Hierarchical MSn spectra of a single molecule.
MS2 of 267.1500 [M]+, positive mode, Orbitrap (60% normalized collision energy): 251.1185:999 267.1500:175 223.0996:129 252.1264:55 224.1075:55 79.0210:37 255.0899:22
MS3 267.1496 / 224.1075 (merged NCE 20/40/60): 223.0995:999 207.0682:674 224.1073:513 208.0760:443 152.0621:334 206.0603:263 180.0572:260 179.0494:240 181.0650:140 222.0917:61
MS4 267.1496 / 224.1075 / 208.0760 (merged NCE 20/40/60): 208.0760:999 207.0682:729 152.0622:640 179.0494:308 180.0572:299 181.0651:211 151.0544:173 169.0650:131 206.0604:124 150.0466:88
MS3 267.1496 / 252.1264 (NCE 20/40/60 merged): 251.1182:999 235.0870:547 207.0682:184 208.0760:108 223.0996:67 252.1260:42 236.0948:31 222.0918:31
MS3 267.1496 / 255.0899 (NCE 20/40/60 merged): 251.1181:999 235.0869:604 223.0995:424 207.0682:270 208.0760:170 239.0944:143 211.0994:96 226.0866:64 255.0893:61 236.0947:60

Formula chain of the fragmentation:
C17H19N2O+, minus C2H5N gives C15H14NO+, minus CH4 gives C14H10NO+
C17H19N2O+, minus CH3 gives C16H16N2O+
Formula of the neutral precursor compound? C17H19N2O+. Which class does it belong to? Organoheterocyclic compounds > Benzopyrans > 1-benzopyrans. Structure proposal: CN(C)c1ccc2cc3ccc(=[N+](C)C)cc-3oc2c1. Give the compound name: 3,6-bis(dimethylamino)xanthylium.
